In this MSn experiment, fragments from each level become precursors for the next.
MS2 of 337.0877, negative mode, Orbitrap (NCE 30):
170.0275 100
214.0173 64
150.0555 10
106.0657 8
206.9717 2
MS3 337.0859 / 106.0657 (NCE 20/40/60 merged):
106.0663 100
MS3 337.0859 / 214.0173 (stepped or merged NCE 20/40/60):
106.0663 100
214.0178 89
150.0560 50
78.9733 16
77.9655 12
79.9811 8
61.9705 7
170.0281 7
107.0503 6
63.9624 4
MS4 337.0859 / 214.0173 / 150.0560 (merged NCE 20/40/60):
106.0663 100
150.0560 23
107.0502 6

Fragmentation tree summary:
C15H17N2O5S-, minus C8H9NO5S gives C7H8N-
C15H17N2O5S-, minus C7H9NO gives C8H8NO4S-
1. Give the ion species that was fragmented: [M-H]-
2. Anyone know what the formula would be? C15H18N2O5S
3. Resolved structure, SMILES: Cc1cc(C(=O)O)ccc1S(=O)(=O)NC(C)c1c(C)noc1C
